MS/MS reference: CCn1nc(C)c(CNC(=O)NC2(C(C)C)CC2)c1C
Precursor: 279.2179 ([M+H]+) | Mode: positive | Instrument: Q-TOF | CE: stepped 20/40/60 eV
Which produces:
68.0499:40[C4H6N+] 82.0654:20[C5H8N+] 95.0605:21[C5H7N2+] 97.0764:66[C5H9N2+] 109.0764:549[C6H9N2+] 123.0920:32[C7H11N2+] 125.1079:538[C7H13N2+] 137.1079:999[C8H13N2+] 152.0826:50[C7H10N3O+] 180.1140:390[C9H14N3O+] 279.2185:381[C15H27N4O+]
